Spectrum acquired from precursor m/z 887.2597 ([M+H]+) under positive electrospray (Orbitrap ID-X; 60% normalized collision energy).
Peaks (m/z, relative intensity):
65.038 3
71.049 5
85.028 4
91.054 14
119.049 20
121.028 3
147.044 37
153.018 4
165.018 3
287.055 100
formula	C42H46O21
smiles	CC1OC(OCC2OC(Oc3c(-c4ccc(O)cc4)oc4cc(OC5OC(C)C(O)C(O)C5O)cc(O)c4c3=O)C(O)C(O)C2OC(=O)C=Cc2ccc(O)cc2)C(O)C(O)C1O
reported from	Eustoma exaltatum
